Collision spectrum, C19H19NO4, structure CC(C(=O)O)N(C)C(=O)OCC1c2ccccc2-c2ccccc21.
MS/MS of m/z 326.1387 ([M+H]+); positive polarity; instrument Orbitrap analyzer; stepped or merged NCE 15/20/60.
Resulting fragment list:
58.0649 350
104.0703 442
178.0779 646
179.0856 999
